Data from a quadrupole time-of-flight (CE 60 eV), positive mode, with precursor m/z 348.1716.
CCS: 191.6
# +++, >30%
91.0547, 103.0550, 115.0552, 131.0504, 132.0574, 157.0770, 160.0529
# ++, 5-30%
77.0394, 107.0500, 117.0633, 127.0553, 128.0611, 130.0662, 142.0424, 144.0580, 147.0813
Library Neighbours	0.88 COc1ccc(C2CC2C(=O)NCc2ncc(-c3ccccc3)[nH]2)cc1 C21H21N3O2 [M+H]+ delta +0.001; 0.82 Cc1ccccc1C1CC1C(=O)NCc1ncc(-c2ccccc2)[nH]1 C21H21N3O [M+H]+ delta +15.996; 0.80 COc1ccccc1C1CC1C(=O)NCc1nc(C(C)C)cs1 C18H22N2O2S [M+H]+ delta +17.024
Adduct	[M+H]+
Candidate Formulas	C21H21N3O2 (+2.7 ppm), C18H25ClF3N (+4.5 ppm), C26H21N (-8.9 ppm), C11H25N9S2 (-9.0 ppm); 51 CHNOPSFCl formulas within 10 ppm
Formula	C21H21N3O2
Precursor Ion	C21H22N3O2+
Fragments	160.0529 C8H6N3O+; 157.0770 C10H9N2+; 131.0504 C9H7O+; 115.0552 C9H7+; 103.0550 C8H7+
Rdbe	13
Groups	amide, methoxy, benzene ring, imidazole
Smiles	COc1ccccc1C1CC1C(=O)NCc1ncc(-c2ccccc2)[nH]1
Name	2-(2-methoxyphenyl)-N-[(5-phenyl-1H-imidazol-2-yl)methyl]cyclopropane-1-carboxamide
